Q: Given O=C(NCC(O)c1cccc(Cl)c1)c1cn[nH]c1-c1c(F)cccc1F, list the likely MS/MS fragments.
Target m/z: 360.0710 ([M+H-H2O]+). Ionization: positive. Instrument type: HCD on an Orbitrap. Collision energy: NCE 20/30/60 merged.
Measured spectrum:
tall [>30%] | 207.036 [C10H5F2N2O+]
medium [5-30%] | 151.035; 152.030; 180.025
short [<5%] | 189.046 [C10H6FN2O+]; 360.072 [C18H13ClF2N3O+]
